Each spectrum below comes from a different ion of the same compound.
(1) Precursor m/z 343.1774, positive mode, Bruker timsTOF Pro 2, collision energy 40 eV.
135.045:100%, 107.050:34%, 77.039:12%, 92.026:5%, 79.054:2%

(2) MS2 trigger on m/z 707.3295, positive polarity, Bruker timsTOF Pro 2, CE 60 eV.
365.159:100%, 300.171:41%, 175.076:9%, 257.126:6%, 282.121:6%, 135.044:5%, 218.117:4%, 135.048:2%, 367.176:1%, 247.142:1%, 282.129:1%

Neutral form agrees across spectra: 342.1701 from 343.1774 as [M+H]+, 342.1701 from 707.3295 as [2M+Na]+.
Elemental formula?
C18H22N4O3
Assign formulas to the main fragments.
from the [2M+Na]+ precursor, 365.159 C18H22N4NaO3+, 257.126 C13H18N2NaO2+, 218.117 C13H16NO2+, 175.076 C11H11O2+, 135.044 C8H7O2+
SMILES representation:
C1CC1c1noc(N2CCCN(C(=O)c3cccc(OC)c3)CC2)n1
